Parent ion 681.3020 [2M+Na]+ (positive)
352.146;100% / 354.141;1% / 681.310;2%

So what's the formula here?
C18H23N3OS
Fragmentation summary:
352.146 C18H23N3NaOS+
Instrument:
Bruker timsTOF Pro 2
CE:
20 eV
Collision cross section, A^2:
253.5
